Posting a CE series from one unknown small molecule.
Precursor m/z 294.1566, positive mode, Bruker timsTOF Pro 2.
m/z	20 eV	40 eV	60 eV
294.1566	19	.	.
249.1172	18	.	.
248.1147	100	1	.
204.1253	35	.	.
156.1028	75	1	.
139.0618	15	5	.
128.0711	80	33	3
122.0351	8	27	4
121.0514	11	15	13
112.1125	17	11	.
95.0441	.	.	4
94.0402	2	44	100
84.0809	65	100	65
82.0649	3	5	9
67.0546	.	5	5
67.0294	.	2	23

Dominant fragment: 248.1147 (C11H14N5O2+) at low energy, 94.0402 (C4H4N3+) at high energy.
Adduct: [M+H]+
Fragments: 248.1147 C11H14N5O2+, 204.1253 C10H14N5+, 156.1028 C8H14NO2+, 139.0618 C5H7N4O+, 128.0711 C6H10NO2+, 122.0351 C5H4N3O+, 121.0514 C5H5N4+, 112.1125 C7H14N+
Formula: C13H19N5O3
Smiles: CCOC(=O)N1CCC(NC(=O)c2nccnc2N)CC1
